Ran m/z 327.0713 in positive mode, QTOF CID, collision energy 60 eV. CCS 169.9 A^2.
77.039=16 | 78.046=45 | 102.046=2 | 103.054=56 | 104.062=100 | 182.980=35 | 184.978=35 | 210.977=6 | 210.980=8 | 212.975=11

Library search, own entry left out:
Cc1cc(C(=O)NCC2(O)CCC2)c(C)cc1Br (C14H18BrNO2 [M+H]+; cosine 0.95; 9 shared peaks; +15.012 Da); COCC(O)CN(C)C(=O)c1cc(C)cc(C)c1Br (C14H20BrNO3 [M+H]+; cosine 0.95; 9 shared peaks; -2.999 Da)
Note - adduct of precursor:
[M+H]+
What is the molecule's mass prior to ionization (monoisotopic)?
326.0630
Give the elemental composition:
C14H19BrN2O2
Exercise: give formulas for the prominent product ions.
182.980 C8H8Br+, 104.062 C8H8+, 103.054 C8H7+
Which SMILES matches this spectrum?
Cc1cc(C(=O)NCC(C)(C)C(N)=O)c(C)cc1Br
